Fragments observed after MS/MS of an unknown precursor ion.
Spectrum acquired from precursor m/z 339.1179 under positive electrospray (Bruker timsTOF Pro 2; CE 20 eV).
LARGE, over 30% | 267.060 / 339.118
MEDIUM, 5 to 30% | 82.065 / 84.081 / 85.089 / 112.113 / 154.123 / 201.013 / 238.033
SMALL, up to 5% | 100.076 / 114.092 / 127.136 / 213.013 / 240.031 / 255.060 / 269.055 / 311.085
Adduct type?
[M+H]+
Formula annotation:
C16H19FN2O3S
Translate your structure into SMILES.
C1CC(OC2CCC2)CCN1S(=O)(=O)c1ccc(F)cc1C#N
